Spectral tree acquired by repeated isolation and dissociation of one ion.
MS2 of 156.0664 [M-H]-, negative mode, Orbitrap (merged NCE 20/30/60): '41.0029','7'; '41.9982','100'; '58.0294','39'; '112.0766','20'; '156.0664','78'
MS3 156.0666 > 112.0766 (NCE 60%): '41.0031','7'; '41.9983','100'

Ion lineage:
C7H10NO3- -(CO2)-> C6H10NO-
- Anyone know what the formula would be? C7H11NO3
- What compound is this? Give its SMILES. O=C(O)CC1CCCC(=O)N1
